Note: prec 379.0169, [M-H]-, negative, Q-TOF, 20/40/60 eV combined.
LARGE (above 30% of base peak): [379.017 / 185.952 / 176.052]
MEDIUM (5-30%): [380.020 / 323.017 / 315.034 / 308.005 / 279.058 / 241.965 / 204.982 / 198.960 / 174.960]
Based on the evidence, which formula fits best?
C16H11Cl2FN4O2
Identify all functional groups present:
amide; phenol; benzene ring; aryl fluoride; aryl chloride
Output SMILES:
O=C(Nc1cc(Cl)c(O)c(Cl)c1)c1cn(Cc2cccc(F)c2)nn1
